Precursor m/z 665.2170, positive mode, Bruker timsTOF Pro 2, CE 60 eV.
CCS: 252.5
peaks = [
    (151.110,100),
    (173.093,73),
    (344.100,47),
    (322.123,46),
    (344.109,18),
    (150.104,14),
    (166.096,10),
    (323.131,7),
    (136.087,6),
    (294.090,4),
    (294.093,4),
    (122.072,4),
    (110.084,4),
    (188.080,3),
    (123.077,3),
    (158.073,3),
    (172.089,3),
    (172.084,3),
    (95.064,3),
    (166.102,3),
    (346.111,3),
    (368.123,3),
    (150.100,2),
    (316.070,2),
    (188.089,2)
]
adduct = [2M+Na]+
formula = C15H19N3O3S
fragments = 150.104 C8H12N3+, 136.087 C7H10N3+, 122.072 C6H8N3+
smiles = COc1cccc(S(=O)(=O)Cc2nnc(C3CCC3)n2C)c1
